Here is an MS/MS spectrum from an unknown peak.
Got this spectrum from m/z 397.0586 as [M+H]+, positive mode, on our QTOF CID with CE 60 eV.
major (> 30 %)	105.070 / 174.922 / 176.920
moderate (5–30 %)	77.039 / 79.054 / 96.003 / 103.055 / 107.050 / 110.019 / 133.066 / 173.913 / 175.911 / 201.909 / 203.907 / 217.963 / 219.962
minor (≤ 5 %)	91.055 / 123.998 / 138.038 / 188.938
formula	C17H21BrN2O2S
smiles	Cc1ccc(OCCNC(=O)C(c2cc(Br)cs2)N(C)C)cc1
name	2-(4-bromothiophen-2-yl)-2-(dimethylamino)-N-[2-(4-methylphenoxy)ethyl]acetamide
